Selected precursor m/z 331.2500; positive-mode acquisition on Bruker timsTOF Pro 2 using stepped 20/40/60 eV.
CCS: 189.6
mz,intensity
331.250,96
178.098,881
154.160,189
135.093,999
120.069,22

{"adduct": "[M+H]+", "formula": "C19H30N4O", "smiles": "O=C(NCc1cn2c(n1)CCCC2)N(CC1CC1)C1CCCCC1"}
